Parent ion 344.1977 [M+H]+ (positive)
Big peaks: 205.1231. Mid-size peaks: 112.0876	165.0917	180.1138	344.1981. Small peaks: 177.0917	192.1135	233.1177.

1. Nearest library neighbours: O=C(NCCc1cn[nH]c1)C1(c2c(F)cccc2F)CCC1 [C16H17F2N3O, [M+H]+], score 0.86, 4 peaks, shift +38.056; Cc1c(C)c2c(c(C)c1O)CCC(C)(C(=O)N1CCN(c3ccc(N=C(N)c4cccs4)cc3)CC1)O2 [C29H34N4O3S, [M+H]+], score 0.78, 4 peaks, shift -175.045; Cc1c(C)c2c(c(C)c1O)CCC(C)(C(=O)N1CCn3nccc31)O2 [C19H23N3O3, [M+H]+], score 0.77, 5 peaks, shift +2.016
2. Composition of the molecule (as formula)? C19H25N3O3
3. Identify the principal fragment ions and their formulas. 205.1231 C13H17O2+; 180.1138 C9H14N3O+; 112.0876 C5H10N3+
4. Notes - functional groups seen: amide; phenol; benzene ring; pyrazole
5. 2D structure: Cc1c(C)c2c(c(C)c1O)CCC(C)(C(=O)N(C)c1ccn(C)n1)O2
6. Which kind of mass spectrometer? Bruker timsTOF Pro 2
7. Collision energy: 20 eV
8. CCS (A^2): 184.4
